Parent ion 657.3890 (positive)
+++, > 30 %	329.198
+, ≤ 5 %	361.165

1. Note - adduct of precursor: [2M+H]+
2. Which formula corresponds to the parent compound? C18H24N4O2
3. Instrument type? Bruker timsTOF Pro 2
4. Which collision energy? 20 eV
5. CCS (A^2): 273.0
